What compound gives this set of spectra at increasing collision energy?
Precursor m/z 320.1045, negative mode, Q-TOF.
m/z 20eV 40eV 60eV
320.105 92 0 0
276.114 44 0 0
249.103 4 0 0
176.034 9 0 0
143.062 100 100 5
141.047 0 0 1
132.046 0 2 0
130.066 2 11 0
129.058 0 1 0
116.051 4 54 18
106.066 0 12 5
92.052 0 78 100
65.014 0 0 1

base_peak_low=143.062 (C9H7N2-); base_peak_high=92.052 (C6H6N-)
adduct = [M-H]-
fragments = 276.114 C17H14N3O-; 143.062 C9H7N2-; 116.051 C8H6N-; 106.066 C7H8N-; 92.052 C6H6N-
formula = C18H15N3O3
name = 4-methyl-3-(1-phenyl-1H-pyrazole-4-amido)benzoic acid
smiles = n1(-c2ccccc2)cc(C(=O)Nc2cc(C(=O)O)ccc2C)cn1
